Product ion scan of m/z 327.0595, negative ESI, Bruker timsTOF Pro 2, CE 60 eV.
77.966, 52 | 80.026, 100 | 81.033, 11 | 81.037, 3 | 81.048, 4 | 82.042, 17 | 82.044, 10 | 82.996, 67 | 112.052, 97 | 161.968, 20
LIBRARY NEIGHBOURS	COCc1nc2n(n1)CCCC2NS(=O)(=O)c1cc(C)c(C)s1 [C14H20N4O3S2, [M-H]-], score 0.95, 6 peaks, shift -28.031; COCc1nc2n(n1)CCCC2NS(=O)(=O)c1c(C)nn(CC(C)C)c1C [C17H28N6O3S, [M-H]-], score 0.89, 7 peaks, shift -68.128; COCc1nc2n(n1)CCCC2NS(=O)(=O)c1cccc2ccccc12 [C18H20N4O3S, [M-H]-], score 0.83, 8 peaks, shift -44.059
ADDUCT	[M-H]-
FORMULA	C12H16N4O3S2
FRAGMENTS	161.968 C4H4NO2S2-, 112.052 C4H6N3O-, 82.996 C4H3S-, 82.042 C3H4N3-, 80.026 C3H2N3-, 77.966 NO2S-
SMILES	COCc1nc2n(n1)CCCC2NS(=O)(=O)c1cccs1
